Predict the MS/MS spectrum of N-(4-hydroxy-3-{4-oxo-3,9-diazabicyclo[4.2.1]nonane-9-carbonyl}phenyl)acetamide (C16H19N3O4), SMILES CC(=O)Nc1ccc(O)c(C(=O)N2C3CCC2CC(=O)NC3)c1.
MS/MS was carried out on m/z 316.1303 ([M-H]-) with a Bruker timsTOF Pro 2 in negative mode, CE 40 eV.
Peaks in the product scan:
minor, up to 5%: 174.067, 274.119
moderate, 5 to 30%: 120.046, 133.041, 148.041, 149.048, 176.035, 194.046, 216.078, 219.078
major, over 30%: 107.039, 150.056, 175.052, 193.062, 234.088, 316.131
